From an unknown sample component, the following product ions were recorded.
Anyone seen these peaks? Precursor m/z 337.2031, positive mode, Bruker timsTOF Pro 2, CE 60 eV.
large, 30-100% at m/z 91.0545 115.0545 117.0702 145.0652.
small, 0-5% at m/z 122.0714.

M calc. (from [M+H]+): 337.2031 - 1.0073 = 336.1958 Da
Exam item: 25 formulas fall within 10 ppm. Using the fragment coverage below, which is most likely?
C17H25FN4O2 -1.0 ppm, 100%
C20H24N4O +2.4 ppm, 100%
C18H29N2O2P -2.5 ppm, 100%
C19H28O5 +6.4 ppm, 100%
C13H21FN10 +7.0 ppm, 100%
Same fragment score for C20H24N4O and C19H28O5; reported formula C20H24N4O (error +2.4 ppm, RDBE 11).
Given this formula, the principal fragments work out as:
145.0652 C10H9O+, loss of C10H16N4
117.0702 C9H9+, loss of C11H16N4O
115.0545 C9H7+, loss of C11H18N4O
91.0545 C7H7+, loss of C13H18N4O; benzyl/tropylium
So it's n1nc(N2CCCN(C(=O)c3ccc4c(c3)CCC4)CC2)ccc1C, which fits C20H24N4O.
